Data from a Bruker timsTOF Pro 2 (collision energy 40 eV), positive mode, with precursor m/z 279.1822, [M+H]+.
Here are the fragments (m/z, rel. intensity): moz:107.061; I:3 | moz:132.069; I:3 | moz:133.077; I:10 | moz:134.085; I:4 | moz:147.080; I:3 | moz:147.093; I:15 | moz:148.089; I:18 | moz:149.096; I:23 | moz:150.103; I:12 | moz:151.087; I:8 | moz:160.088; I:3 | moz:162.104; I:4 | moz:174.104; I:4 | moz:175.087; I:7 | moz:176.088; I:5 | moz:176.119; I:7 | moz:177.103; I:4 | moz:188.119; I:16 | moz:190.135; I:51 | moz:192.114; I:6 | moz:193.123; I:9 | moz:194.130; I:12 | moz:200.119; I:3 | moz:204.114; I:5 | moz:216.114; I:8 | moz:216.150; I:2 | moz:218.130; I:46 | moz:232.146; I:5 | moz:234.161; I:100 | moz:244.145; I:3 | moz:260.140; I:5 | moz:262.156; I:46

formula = C14H22N4O2
smiles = Cc1nc(N2CCOCC2)ccc1NC(=O)C(C)(C)N
